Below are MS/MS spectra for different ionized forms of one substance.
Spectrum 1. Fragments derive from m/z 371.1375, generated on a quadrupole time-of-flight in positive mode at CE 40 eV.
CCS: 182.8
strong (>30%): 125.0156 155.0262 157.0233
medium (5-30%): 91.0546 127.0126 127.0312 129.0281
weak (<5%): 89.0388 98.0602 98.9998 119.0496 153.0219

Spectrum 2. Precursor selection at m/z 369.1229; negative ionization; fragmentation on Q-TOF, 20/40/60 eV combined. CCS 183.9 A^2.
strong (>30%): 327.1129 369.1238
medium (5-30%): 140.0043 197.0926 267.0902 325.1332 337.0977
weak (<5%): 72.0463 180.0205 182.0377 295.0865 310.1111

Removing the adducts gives 370.1302 from 371.1375 as [M+H]+; 370.1302 from 369.1229 as [M-H]-.
{"formula": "C17H23ClN2O5", "fragments": "from the [M+H]+ precursor, 155.0262 C8H8ClO+; 127.0312 C7H8Cl+; 125.0156 C7H6Cl+; 91.0546 C7H7+; 89.0388 C7H5+", "smiles": "COc1ccc(Cl)cc1CN1CCOC(CN(CC(=O)O)C(C)=O)C1", "name": "2-[N-({4-[(5-chloro-2-methoxyphenyl)methyl]morpholin-2-yl}methyl)acetamido]acetic acid"}
